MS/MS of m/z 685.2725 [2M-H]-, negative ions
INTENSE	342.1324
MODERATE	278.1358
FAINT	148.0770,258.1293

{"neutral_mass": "343.1395", "formula": "C17H20F3NO3", "fragments": "342.1324 C17H19F3NO3-, 278.1358 C16H18F2NO-", "groups": "carboxylic acid, amide, benzene ring, trifluoromethyl", "name": "4-(2-{[3-(trifluoromethyl)cyclohexyl]carbamoyl}ethyl)benzoic acid", "smiles": "O=C(CCc1ccc(C(=O)O)cc1)NC1CCCC(C(F)(F)F)C1", "instrument": "Bruker timsTOF Pro 2", "collision_energy": "40 eV", "ccs": "251.0"}
